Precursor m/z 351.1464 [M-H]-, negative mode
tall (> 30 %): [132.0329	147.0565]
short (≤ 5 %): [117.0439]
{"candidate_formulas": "C19H20N4O3 (+0.4 ppm), C16H26F2O4S (+4.8 ppm), C17H19F3N4O (+7.3 ppm); 59 CHNOPSFCl formulas within 10 ppm", "formula": "C19H20N4O3", "fragments": "147.0565 C8H7N2O-, 132.0329 C7H4N2O-", "groups": "amide, benzene ring, imidazole", "smiles": "Cn1c(=O)n(CCC(=O)NC(C(N)=O)c2ccccc2)c2ccccc21", "instrument": "Bruker timsTOF Pro 2", "collision_energy": "60 eV", "ccs": "184.3"}
